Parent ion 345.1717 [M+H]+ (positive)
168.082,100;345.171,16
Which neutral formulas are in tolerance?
C21H20N4O (+2.1 ppm), C16H26FN2O3P (-6.1 ppm), C10H22F2N6O5 (+7.1 ppm), C13H27ClF2N4S (+9.1 ppm); 53 CHNOPSFCl formulas within 10 ppm
From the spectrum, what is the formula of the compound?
C21H20N4O
Inferred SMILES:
C1CCC(=O)N1c1ccc(NC(c2ccccc2)c2ccccn2)nc1
Instrument:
Bruker timsTOF Pro 2
Collision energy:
20 eV
Collision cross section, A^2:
186.2
